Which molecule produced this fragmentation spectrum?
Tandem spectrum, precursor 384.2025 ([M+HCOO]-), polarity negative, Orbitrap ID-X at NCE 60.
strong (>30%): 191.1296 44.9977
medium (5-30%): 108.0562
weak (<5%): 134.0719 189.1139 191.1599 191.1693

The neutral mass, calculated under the [M+HCOO]- assumption, is 384.2025 - 44.9982 = 339.2043 Da.
Considering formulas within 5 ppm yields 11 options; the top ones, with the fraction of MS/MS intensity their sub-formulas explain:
C18H29NO5 -0.8 ppm, 26%
C14H25F4N5 -0.9 ppm, 42%
C13H30ClN5O3 +1.7 ppm, 26%
C19H33NS2 -3.4 ppm, 26%
C19H25N5O -4.8 ppm, 99%
Top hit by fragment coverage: C19H25N5O [-4.8 ppm, RDBE 10]
Proposed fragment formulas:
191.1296 C10H15N4-, loss of C10H11NO3
108.0562 C5H6N3-, loss of C15H20N2O3
Assign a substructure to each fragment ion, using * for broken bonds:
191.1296 *N1CCC(Nc2cc(C)ncn2)CC1
108.0562 *Nc1cc(C)ncn1
The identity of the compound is Cc1cc(NC2CCN(C(=O)Nc3ccc(C)c(C)c3)CC2)ncn1, formula C19H25N5O.
